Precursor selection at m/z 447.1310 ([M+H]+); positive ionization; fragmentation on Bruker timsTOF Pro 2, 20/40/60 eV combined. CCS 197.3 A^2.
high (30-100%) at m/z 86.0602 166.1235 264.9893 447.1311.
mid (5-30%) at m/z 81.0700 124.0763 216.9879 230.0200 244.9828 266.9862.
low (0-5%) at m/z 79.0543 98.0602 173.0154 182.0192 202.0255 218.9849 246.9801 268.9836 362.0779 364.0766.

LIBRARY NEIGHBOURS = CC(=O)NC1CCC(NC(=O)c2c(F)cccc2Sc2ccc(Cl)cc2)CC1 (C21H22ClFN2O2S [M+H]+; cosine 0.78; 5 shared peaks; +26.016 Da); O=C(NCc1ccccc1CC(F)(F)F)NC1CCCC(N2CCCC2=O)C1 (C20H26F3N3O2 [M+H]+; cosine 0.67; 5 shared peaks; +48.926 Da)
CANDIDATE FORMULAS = C23H24ClFN2O2S (+1.4 ppm), C22H23ClN2O6 (-1.7 ppm), C22H19N6O3P (-4.3 ppm); 305 CHNOPSFCl formulas within 10 ppm
FORMULA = C23H24ClFN2O2S
PRECURSOR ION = C23H25ClFN2O2S+
FRAGMENTS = 264.9893 C13H7ClFOS+; 244.9828 C13H6ClOS+; 86.0602 C4H8NO+; 81.0700 C6H9+; 79.0543 C6H7+
GROUPS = amide; lactam; benzene ring; aryl fluoride; aryl chloride
SMILES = O=C(NC1CCC(N2CCCC2=O)CC1)c1c(F)cccc1Sc1ccc(Cl)cc1
